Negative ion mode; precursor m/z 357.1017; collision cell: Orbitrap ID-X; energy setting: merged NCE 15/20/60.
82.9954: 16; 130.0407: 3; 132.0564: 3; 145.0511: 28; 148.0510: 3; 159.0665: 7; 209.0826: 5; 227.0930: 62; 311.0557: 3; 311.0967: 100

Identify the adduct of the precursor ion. [M+HCOO]-
Assigned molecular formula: C16H16N4OS
Any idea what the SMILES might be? C1CC1C(O)(CNc1ncnc2ncccc12)c1cccs1
